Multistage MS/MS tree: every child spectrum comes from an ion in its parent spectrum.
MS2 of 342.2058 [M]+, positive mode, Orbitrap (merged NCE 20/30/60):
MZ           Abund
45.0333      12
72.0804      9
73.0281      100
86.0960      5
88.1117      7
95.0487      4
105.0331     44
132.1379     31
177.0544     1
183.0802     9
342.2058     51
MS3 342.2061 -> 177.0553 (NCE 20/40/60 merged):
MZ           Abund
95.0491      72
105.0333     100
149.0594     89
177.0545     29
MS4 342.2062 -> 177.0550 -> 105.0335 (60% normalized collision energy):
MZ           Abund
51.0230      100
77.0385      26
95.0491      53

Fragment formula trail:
C21H28NO3+ -(C11H19N)-> C10H9O3+ -(C3H4O2)-> C7H5O+
Which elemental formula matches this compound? C21H28NO3+
Assigned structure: CC[N+](C)(CC)CCOC(=O)C(O)(c1ccccc1)c1ccccc1
Name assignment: Methylbenactyzium
